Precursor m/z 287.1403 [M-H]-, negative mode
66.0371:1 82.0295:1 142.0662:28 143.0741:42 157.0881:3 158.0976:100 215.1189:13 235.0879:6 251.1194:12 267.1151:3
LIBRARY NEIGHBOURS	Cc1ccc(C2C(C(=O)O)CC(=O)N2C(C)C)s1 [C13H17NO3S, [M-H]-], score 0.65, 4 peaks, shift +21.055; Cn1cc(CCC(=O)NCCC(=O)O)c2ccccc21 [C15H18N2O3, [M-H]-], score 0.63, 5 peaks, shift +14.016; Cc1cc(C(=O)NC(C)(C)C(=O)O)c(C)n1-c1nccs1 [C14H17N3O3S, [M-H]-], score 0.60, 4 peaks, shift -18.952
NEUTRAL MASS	288.1474
FORMULA	C16H20N2O3
FRAGMENTS	251.1194 C16H15N2O-, 215.1189 C13H15N2O-, 158.0976 C11H12N-, 143.0741 C10H9N-, 142.0662 C10H8N-
SMILES	CC(C)c1ccc2cc(C(=O)N3CC(O)C(O)C3)[nH]c2c1
INSTRUMENT	Bruker timsTOF Pro 2
COLLISION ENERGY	40 eV
CCS	173.4
